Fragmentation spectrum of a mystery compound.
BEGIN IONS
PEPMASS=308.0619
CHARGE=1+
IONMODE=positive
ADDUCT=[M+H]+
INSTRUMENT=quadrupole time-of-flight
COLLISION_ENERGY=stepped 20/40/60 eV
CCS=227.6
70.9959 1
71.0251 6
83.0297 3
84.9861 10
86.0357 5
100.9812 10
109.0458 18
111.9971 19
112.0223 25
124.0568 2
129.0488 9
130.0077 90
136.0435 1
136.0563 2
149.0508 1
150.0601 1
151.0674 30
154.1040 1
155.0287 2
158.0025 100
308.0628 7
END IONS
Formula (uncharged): C12H10FN5O2S. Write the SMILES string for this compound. Cc1cc(-c2noc(CSc3nnc(O)[nH]3)n2)ccc1F.
